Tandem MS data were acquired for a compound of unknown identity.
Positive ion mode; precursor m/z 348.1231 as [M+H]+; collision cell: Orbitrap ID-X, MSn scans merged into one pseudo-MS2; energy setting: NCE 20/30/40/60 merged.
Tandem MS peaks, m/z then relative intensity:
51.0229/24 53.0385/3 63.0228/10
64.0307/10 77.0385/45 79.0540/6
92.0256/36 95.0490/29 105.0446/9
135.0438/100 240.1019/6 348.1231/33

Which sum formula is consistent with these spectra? C21H17NO4. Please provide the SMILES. COc1ccccc1C(=O)Nc1ccc2c(c1)COc1ccccc1O2.
